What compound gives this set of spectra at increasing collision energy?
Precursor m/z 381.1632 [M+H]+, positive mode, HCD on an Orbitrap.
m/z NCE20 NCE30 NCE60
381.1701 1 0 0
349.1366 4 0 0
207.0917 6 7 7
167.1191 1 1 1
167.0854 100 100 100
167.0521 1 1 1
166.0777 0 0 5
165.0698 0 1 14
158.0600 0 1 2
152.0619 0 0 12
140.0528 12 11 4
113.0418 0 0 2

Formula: C22H24N2O2S
Smiles: COC(CNC(=O)NC(c1ccccc1)c1ccccc1)c1ccc(C)s1
